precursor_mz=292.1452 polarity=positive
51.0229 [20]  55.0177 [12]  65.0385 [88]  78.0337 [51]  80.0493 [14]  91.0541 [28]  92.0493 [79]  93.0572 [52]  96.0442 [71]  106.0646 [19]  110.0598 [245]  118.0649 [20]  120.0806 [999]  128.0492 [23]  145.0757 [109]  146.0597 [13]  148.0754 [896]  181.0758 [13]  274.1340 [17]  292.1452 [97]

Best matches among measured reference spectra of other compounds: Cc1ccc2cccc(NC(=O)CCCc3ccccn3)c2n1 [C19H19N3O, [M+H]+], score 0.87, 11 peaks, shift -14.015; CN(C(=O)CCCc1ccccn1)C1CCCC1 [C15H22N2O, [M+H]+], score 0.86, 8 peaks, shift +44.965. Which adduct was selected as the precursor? [M+H]+. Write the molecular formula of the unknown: C18H17N3O. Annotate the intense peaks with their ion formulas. 148.0754 C9H10NO+, 145.0757 C9H9N2+, 120.0806 C8H10N+, 93.0572 C6H7N+, 92.0493 C6H6N+, 78.0337 C5H4N+. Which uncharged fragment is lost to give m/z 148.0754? C9H8N2. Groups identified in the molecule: amide; benzene ring; pyridine. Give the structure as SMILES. O=C(CCCc1ccccn1)Nc1cnc2ccccc2c1. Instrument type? Orbitrap ID-X, MSn scans merged into one pseudo-MS2. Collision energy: merged NCE 20/30/40/60.
